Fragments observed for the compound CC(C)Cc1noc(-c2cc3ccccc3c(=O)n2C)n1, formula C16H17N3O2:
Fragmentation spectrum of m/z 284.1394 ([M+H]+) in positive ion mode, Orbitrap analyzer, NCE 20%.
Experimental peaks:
m/e: 284.140, 228.077, 186.055, 160.075, 158.060
RA: 92, 11, 100, 2, 35
annotation: C16H18N3O2+, C12H10N3O2+, -, C10H10NO+, C10H8NO+
